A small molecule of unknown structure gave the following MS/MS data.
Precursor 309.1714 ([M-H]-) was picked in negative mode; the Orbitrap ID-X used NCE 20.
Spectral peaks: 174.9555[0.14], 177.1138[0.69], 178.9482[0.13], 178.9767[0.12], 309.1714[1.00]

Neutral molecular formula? C18H22N4O. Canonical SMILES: O=C(CCc1ccccc1)N1CCC(Nc2ccncn2)CC1.
